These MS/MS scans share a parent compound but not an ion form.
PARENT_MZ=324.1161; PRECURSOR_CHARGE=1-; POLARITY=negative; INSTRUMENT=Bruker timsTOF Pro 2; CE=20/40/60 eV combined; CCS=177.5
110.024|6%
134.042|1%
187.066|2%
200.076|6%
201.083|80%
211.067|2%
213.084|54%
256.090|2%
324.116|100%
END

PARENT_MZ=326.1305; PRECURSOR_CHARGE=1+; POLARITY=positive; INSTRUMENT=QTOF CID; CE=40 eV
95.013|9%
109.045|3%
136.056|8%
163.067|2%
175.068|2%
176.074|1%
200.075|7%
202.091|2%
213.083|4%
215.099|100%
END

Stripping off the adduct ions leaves 325.1234 from 324.1161 as [M-H]-; 325.1232 from 326.1305 as [M+H]+.
From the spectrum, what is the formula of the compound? C18H16FN3O2
Q: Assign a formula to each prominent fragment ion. from the [M+H]+ precursor, 215.099 C13H12FN2+, 213.083 C13H10FN2+, 200.075 C12H9FN2+, 95.013 C5H3O2+
Proposed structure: O=C(c1ccco1)N1CCCC1c1nc(-c2ccccc2F)c[nH]1
